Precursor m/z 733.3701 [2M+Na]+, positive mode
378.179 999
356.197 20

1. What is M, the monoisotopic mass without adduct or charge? 355.1896
2. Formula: C20H25N3O3
3. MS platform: Bruker timsTOF Pro 2
4. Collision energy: 20 eV
5. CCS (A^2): 250.2
